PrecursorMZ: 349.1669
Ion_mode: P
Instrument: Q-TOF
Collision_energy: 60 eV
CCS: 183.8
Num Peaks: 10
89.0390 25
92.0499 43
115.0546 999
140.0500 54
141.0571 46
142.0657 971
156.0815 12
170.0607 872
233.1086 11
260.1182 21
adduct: [M+H]+
neutral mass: 348.1586
formula: C20H20N4O2
precursor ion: C20H21N4O2+
fragments: 170.0607 C11H8NO+, 142.0657 C10H8N+, 141.0571 C10H7N+, 140.0500 C10H6N+, 92.0499 C6H6N+
smiles: Cc1ccc(NC(=O)CN(C)C(=O)c2cccc3ccc(C)nc23)nc1
